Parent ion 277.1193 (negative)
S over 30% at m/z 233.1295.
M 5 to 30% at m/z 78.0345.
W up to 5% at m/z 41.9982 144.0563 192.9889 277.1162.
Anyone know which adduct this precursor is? [M-H]-
From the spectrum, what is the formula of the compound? C14H18N2O4
Molecular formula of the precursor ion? C14H17N2O4-
Fragment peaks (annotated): 233.1295 C13H17N2O2-, 78.0345 C5H4N-
Can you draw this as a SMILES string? c1cc(C(=O)O)nc(C(=O)NC2CCOC(C)(C)C2)c1
Q: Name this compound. 6-[(2,2-dimethyloxan-4-yl)carbamoyl]pyridine-2-carboxylic acid
Instrument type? Orbitrap ID-X
Collision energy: NCE 30%
